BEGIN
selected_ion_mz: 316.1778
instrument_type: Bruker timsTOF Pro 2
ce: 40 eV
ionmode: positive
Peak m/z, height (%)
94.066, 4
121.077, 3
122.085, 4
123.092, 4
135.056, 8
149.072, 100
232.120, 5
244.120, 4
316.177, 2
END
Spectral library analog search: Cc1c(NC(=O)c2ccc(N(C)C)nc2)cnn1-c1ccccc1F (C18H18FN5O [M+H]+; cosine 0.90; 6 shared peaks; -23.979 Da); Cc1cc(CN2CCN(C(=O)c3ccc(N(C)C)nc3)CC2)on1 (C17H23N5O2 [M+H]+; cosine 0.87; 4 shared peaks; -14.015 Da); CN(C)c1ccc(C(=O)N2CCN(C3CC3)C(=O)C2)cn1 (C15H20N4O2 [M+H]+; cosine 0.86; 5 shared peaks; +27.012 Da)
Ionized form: [M+H]+
Computed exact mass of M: 315.1695
From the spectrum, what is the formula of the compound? C16H21N5O2
Fragment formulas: 244.120 C12H14N5O+, 232.120 C11H14N5O+, 149.072 C8H9N2O+, 135.056 C7H7N2O+, 122.085 C7H10N2+
Resolved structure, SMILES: CN(C)c1ccc(C(=O)Nc2cnn(CC3CCCO3)c2)cn1
